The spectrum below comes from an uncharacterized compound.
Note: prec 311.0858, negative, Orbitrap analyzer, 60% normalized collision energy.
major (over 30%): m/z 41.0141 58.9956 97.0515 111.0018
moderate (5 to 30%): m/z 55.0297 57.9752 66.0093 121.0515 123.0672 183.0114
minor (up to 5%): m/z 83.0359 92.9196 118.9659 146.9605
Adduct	[M-H]-
Formula	C10H16N8S2
Class	Thiazoles
Smiles	CN=C(NC#N)NCCSCc1csc(N=C(N)N)n1
Name	Tiotidine
